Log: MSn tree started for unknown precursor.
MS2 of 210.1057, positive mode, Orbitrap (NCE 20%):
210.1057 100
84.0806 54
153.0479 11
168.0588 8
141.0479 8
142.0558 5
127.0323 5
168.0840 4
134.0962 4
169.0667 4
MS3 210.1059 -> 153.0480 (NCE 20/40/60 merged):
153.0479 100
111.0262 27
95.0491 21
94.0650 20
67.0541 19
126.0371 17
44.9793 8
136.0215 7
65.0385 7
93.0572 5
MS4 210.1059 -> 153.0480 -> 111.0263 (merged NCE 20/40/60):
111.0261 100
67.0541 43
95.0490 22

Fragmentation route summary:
C10H16N3S+ -(C3H7N)-> C7H9N2S+ -(CH2N2)-> C6H7S+
Which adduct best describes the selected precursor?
[M+H]+
Q: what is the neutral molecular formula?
C10H15N3S
Enter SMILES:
C=CCN1CCc2nc(N)sc2CC1
Any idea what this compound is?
Talipexole
